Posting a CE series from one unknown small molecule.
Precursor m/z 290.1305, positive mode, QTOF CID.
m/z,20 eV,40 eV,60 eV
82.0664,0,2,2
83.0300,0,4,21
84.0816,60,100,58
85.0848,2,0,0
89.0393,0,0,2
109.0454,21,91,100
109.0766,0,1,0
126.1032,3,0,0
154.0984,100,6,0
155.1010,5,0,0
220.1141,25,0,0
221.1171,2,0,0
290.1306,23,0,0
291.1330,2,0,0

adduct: [M+H]+
fragments: 220.1141 C13H15FNO+; 109.0454 C7H6F+; 84.0816 C5H10N+
formula: C15H16FN3O2
name: 2-(3-fluorophenyl)-1-[2-(1,2,4-oxadiazol-3-yl)piperidin-1-yl]ethan-1-one
smiles: O=C(Cc1cccc(F)c1)N1CCCCC1c1ncon1
